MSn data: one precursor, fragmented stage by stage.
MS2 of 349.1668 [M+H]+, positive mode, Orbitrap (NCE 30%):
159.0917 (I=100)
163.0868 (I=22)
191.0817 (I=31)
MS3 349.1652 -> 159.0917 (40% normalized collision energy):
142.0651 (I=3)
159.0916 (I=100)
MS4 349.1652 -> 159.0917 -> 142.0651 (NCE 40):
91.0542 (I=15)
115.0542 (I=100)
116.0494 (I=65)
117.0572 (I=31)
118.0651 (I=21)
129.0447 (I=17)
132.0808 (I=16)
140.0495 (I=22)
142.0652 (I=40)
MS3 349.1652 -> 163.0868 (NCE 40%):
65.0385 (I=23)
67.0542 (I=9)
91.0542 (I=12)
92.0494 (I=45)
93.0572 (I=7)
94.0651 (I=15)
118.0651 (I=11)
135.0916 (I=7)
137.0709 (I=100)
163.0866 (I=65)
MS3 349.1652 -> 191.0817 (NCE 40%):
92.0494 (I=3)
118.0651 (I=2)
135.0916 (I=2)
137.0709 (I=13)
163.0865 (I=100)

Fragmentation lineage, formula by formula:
C20H21N4O2+ -(C10H10N2O2)-> C10H11N2+ -(H3N)-> C10H8N+
C20H21N4O2+ -(C11H10N2O)-> C9H11N2O+
C20H21N4O2+ -(C10H10N2)-> C10H11N2O2+
Formula: C20H20N4O2
Smiles: Cc1cc(NC(=O)C(C)n2nc3c(cc2=O)CCC3)c2ccccc2n1
